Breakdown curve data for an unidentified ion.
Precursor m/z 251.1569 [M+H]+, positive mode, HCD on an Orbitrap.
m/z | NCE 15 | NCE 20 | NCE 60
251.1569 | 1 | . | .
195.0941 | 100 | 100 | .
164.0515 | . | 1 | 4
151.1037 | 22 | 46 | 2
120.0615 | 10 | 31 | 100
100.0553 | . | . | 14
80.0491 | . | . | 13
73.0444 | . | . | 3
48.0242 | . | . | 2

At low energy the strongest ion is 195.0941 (C7H13F2N2O2+), but at high energy 120.0615 (C5H8F2N+) outgrows it.
FRAGMENTS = 195.0941 C7H13F2N2O2+, 151.1037 C6H13F2N2+, 120.0615 C5H8F2N+, 100.0553 C5H7FN+, 80.0491 C5H6N+
FORMULA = C11H20F2N2O2
SMILES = CNCC1CC(F)(F)CN1C(=O)OC(C)(C)C
